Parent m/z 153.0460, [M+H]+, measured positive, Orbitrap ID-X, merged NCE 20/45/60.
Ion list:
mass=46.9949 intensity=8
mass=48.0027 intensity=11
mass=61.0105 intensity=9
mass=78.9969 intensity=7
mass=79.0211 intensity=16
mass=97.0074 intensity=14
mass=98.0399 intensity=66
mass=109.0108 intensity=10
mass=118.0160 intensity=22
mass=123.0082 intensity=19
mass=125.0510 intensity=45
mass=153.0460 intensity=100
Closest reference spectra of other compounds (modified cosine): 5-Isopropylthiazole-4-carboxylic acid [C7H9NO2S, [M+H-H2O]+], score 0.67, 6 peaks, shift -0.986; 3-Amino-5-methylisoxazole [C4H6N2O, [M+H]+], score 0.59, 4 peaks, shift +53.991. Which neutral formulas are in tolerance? C7H5FN2O (+0.9 ppm), C9H9Cl (-3.6 ppm). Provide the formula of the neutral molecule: C7H5FN2O. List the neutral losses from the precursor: CO (carbon monoxide) to 125.0510. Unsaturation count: 6. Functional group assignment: benzene ring, pyrazole, aryl fluoride. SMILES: O=c1[nH][nH]c2cc(F)ccc12. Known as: 6-Fluoro-1H-indazol-3(2H)-one.
